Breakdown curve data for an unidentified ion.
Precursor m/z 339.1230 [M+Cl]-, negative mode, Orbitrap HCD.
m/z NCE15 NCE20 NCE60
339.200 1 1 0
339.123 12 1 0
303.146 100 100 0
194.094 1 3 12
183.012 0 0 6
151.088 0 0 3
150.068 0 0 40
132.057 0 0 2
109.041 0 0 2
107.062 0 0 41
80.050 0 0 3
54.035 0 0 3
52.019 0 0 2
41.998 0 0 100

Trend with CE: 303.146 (C15H19N4O3-) dominant early, 41.998 (CNO-) dominant late.
FRAGMENTS: 303.146 C15H19N4O3-; 194.094 C9H12N3O2-; 150.068 C7H8N3O-; 107.062 C6H7N2-; 41.998 CNO-
FORMULA: C15H20N4O3
SMILES: Cc1noc(C)c1CNC(=O)c1n[nH]c2c1CC(C)OC2C
